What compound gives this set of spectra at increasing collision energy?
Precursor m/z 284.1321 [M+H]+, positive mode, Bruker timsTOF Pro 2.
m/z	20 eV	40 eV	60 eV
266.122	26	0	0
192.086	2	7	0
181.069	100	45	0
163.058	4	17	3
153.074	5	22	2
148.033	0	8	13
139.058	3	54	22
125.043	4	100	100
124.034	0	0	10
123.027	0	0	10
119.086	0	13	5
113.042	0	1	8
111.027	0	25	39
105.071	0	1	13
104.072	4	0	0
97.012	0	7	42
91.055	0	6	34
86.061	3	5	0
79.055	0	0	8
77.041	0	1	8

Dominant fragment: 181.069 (C10H13OS+) at low energy, 125.043 (C7H9S+) at high energy.
{"fragments": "266.122 C14H20NO2S+; 181.069 C10H13OS+; 163.058 C10H11S+; 153.074 C9H13S+; 148.033 C9H8S+; 139.058 C8H11S+; 125.043 C7H9S+; 124.034 C7H8S+", "formula": "C14H21NO3S", "name": "3-[4-(2,5-dimethylthiophen-3-yl)butanamido]-2-methylpropanoic acid", "smiles": "Cc1cc(CCCC(=O)NCC(C)C(=O)O)c(C)s1"}
